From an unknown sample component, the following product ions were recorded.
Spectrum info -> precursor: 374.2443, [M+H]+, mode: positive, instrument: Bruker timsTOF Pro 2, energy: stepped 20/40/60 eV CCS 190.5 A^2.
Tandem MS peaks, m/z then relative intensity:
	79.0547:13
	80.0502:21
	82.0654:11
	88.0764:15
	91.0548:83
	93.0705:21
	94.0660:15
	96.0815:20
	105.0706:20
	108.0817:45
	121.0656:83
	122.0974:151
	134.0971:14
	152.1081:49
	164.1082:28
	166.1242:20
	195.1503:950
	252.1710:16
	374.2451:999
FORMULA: C21H31N3O3
SMILES: COc1ccccc1CN(C)C(=O)CN1CC2(CCNCC2)C2COCC21
